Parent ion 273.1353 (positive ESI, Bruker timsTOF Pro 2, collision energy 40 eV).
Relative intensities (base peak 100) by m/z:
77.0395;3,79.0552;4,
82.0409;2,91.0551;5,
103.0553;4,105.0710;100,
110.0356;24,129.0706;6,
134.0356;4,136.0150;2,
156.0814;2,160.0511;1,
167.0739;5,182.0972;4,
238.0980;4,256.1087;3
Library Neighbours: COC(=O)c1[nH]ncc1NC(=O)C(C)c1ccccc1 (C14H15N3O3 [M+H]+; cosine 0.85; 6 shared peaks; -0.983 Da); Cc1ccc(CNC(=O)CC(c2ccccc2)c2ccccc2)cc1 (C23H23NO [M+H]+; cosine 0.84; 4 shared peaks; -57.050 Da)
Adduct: [M+H]+
Formula: C14H16N4O2
Fragments: 129.0706 C10H9+, 110.0356 C4H4N3O+, 105.0710 C8H9+
Diagnostic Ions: 91.0551 = benzyl/tropylium, 77.0395 = phenyl
Groups: amide; benzene ring; pyrazole
Smiles: CC(CC(=O)Nc1cc(C(N)=O)n[nH]1)c1ccccc1
